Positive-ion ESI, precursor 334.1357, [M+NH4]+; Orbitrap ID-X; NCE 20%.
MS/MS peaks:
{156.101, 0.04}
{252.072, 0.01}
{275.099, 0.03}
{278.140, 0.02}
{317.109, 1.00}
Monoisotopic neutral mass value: 316.1023. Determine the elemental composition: C17H14F2N2O2. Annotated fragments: 317.109 C17H15F2N2O2+. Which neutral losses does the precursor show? H3N (ammonia from the adduct) to 317.109. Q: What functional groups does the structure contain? amide; benzene ring; aryl fluoride. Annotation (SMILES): CC(=O)N1CCc2ccc(NC(=O)c3c(F)cccc3F)cc21.
